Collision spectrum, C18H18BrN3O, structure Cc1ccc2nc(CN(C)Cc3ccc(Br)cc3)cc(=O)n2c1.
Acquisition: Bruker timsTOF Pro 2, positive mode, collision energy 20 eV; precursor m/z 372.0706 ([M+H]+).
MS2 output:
168.965 33 C7H6Br+
173.072 2 C10H9N2O+
202.098 2 C11H12N3O+
203.106 26 C11H13N3O+
264.003 6
341.029 33 C17H14BrN2O+
354.061 3 C18H17BrN3+
372.071 100 C18H19BrN3O+
